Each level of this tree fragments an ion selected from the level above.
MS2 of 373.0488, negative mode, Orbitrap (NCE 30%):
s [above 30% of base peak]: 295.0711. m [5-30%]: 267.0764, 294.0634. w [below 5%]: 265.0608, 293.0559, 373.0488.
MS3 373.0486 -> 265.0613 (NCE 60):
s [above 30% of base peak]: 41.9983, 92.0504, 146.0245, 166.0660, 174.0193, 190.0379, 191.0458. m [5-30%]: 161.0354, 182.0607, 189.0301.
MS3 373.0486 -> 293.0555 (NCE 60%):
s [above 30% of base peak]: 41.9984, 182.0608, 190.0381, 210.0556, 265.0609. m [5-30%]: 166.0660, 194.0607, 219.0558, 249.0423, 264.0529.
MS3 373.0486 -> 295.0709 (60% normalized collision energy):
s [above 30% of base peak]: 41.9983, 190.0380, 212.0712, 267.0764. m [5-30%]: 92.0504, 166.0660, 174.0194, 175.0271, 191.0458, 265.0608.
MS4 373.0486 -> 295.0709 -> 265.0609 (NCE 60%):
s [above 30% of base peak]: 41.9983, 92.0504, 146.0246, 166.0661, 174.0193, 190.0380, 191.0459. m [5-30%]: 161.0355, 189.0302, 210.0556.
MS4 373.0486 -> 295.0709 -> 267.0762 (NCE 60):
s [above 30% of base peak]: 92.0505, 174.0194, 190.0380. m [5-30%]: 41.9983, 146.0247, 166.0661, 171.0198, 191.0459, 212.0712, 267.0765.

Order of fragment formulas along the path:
C17H13N2O6S- -(C2H4O3S)-> C15H9N2O3-
C17H13N2O6S- -(CH4O2S)-> C16H9N2O4-
C17H13N2O6S- -(CH2O2S)-> C16H11N2O4- -(CH2O)-> C15H9N2O3-
C17H13N2O6S- -(CH2O2S)-> C16H11N2O4- -(CO)-> C15H11N2O3-
1. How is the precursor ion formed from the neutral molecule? [M-H]-
2. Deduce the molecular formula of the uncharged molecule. C17H14N2O6S
3. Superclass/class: Organoheterocyclic compounds > Benzopyrans > 1-benzopyrans
4. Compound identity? Iguratimod
5. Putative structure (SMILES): CS(=O)(=O)Nc1cc2occ(NC=O)c(=O)c2cc1Oc1ccccc1
